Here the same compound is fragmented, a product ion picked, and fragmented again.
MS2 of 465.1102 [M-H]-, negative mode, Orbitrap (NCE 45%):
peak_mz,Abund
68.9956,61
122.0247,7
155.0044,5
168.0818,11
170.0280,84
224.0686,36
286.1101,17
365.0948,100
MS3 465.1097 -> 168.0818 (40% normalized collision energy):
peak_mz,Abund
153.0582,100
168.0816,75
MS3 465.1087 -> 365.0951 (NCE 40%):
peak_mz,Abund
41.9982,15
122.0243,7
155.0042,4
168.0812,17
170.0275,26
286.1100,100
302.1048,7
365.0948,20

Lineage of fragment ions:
C22H20F3N2O4S- -(C10H10F3NO4S)-> C12H10N-
Based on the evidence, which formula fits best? C22H21F3N2O4S. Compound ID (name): Esaxerenone. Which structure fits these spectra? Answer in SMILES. Cc1c(C(=O)Nc2ccc(S(C)(=O)=O)cc2)cn(CCO)c1-c1ccccc1C(F)(F)F.
